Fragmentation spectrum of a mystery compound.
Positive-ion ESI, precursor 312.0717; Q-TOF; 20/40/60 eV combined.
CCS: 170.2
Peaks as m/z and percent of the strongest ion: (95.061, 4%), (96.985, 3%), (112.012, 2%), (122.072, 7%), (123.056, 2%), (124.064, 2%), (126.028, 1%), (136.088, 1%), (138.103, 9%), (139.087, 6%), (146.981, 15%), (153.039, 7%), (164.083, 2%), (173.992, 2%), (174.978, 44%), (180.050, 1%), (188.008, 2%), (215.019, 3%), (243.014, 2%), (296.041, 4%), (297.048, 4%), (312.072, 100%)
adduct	[M+H]+
neutral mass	311.0637
precursor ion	C14H13ClF2N3O+
fragments	297.048 C13H10ClF2N3O+; 296.041 C13H9ClF2N3O+; 174.978 C7H2ClF2O+; 146.981 C6H2ClF2+
neutral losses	CH3 (a methyl radical) to 297.048
formula	C14H12ClF2N3O
rdbe	9
groups	amide; benzene ring; pyrimidine; aryl fluoride; aryl chloride
name	2-chloro-4,5-difluoro-N-[2-(propan-2-yl)pyrimidin-5-yl]benzamide
smiles	c1(C(=O)Nc2cnc(C(C)C)nc2)cc(F)c(F)cc1Cl
